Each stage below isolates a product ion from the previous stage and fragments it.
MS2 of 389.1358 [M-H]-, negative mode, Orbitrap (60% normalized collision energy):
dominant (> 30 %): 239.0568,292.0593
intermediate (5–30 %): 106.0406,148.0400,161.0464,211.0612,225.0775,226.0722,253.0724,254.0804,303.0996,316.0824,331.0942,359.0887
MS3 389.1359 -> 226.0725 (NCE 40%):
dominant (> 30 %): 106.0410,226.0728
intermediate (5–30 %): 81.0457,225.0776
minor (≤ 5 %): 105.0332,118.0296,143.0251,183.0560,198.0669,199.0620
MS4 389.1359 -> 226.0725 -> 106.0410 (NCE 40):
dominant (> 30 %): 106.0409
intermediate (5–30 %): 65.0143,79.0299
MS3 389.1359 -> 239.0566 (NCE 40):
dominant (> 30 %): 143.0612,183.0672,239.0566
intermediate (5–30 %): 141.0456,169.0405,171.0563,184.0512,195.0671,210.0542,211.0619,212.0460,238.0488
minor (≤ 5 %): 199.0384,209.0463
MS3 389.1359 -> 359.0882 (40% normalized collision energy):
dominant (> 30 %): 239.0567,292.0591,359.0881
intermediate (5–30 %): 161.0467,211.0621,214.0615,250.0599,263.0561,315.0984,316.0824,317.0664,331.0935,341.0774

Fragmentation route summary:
C20H17N6O3- -(C2H6)-> C18H11N6O3-
{"formula": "C20H18N6O3", "class": "Organoheterocyclic compounds > Diazines > Pyrimidines and pyrimidine derivatives", "smiles": "COc1ccc(-c2cc3nccn3c(Nc3ncccc3C(N)=O)n2)cc1OC", "name": "BAY 61-3606"}
